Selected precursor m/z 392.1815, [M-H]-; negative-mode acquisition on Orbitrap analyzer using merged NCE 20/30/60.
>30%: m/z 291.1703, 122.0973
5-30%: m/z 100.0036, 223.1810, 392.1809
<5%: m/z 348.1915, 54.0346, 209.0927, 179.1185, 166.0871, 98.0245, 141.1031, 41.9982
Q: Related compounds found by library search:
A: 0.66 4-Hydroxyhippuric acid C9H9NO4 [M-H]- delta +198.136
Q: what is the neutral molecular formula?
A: C19H27N3O6
Q: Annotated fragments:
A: 348.1915 C18H26N3O4-, 291.1703 C16H23N2O3-, 223.1810 C13H23N2O-, 209.0927 C10H13N2O3-, 179.1185 C10H15N2O-, 122.0973 C8H12N-, 100.0036 C3H2NO3-, 54.0346 C3H4N-
Q: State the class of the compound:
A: Amino acids, peptides, and analogues
Q: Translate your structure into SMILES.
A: C1(=O)C(C(=O)NCC(=O)O)C(=O)N(C2CCCCC2)C(=O)N1C1CCCCC1
Q: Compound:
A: Daprodustat
